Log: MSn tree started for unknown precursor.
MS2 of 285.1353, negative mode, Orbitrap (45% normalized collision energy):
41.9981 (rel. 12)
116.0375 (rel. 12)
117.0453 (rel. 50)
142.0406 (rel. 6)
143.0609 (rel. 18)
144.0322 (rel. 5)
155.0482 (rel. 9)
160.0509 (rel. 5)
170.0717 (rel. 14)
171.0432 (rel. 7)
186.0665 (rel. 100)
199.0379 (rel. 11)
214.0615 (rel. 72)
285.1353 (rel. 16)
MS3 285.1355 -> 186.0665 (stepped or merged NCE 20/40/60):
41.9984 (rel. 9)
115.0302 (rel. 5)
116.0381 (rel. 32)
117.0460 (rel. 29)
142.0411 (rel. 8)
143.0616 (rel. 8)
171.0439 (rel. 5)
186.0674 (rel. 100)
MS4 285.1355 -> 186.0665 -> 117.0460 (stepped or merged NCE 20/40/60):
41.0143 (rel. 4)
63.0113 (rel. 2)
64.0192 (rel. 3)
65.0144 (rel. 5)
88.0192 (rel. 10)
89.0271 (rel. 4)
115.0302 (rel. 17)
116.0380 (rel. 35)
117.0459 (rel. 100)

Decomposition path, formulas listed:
C15H17N4O2- -(C5H9NO)-> C10H8N3O- -(C3H3NO)-> C7H5N2-
Adduct	[M-H]-
Formula	C15H18N4O2
Smiles	CC(NC(=O)c1ccc2cn[nH]c2c1)C(=O)N1CCCC1
